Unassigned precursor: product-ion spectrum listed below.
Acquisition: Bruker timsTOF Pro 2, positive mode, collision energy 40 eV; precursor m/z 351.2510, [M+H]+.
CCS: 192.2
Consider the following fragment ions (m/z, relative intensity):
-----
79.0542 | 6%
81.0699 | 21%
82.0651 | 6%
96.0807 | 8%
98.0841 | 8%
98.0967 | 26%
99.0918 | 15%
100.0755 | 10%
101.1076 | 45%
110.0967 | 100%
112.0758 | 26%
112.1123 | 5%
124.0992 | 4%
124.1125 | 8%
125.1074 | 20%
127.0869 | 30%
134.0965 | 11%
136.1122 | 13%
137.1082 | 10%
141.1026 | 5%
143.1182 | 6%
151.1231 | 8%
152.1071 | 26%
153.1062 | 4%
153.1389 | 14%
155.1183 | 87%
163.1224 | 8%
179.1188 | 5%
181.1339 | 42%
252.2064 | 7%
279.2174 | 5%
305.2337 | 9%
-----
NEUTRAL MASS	350.2430
FORMULA	C17H30N6O2
RDBE	6
GROUPS	amide; alcohol; secondary amine; tertiary amine; piperazine
SMILES	CN1CCN(C(=O)CCNC2CCCCC2n2cc(CO)nn2)CC1
